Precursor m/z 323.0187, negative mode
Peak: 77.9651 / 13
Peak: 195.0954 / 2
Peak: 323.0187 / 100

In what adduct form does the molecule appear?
[M-H]-
Monoisotopic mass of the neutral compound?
324.0272
Best-fit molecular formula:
C10H16N2O4S3
MS2 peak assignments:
77.9651 NO2S-
What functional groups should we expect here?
sulfone; secondary amine; sulfonamide; thiophene
What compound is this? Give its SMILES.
O=S(N)(=O)c1cc2c(s1)S(=O)(=O)C(C)CC2NCC
What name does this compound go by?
dorzolamide
Instrument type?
Orbitrap ID-X
Which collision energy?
NCE 20
